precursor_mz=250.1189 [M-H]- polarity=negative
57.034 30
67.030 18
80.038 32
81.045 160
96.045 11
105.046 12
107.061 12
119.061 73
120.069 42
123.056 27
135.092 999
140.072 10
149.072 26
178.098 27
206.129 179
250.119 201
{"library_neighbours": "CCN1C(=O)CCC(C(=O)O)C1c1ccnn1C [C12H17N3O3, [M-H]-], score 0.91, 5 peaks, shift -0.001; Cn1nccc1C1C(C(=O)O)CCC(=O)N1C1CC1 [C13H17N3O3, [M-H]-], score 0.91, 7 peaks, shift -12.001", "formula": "C12H17N3O3", "fragments": "206.129 C11H16N3O-; 135.092 C8H11N2-; 120.069 C7H8N2-; 119.061 C7H7N2-; 81.045 C4H5N2-; 80.038 C4H4N2-", "groups": "carboxylic acid, lactam, imidazole", "smiles": "CCN1C(=O)CCC(C(=O)O)C1c1nccn1C", "instrument": "Orbitrap ID-X", "collision_energy": "NCE 30"}
